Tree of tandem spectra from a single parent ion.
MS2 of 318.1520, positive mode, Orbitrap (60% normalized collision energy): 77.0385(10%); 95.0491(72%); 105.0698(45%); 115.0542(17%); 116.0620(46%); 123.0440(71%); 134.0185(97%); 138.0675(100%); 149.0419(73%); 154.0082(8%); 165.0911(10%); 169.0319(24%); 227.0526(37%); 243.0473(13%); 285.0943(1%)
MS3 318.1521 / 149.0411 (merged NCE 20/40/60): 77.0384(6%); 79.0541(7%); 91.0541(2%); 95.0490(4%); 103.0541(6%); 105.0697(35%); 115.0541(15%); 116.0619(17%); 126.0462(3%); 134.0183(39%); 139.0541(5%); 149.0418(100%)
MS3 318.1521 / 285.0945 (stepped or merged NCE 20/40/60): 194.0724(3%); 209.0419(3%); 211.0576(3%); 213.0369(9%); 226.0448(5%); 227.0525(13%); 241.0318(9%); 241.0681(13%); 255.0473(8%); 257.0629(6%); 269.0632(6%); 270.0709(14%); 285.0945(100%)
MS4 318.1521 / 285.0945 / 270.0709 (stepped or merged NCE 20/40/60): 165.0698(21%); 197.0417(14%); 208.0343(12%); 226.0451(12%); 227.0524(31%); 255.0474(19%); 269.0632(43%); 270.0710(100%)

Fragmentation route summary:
C18H24NO2S+, minus C9H15NO2 gives C9H9S+
C18H24NO2S+, minus CH7N gives C17H17O2S+, minus CH3 gives C16H14O2S+
{"adduct": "[M+H]+", "formula": "C18H23NO2S", "smiles": "CNC(C)Cc1ccccc1Sc1ccc(OC)c(OC)c1"}
